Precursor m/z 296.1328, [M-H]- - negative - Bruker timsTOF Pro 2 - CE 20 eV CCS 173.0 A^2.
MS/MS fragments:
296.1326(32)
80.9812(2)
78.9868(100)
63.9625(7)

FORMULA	C15H23NO3S
SMILES	C(c1ccccc1)C(C)(C)CNC(=O)CCS(C)(=O)=O
